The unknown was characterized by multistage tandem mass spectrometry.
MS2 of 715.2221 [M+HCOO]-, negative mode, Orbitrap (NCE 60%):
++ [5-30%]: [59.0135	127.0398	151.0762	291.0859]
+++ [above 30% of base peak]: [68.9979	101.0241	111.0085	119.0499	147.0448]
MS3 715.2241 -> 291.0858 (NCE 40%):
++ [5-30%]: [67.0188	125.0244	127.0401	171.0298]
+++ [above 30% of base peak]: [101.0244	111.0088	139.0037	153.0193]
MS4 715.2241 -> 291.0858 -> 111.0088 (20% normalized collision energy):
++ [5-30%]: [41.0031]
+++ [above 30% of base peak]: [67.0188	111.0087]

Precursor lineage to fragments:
C35H39O16- -(C20H24O10)-> C15H15O6- -(C10H12O3)-> C5H3O3-
formula: C34H38O14
class: Lipids and lipid-like molecules > Prenol lipids > Terpene glycosides
smiles: COC(=O)C1=COC(OC2OC(CO)C(O)C(O)C2O)C(=CCOC(=O)C=Cc2ccccc2)C1CC(=O)OCCc1ccc(O)cc1
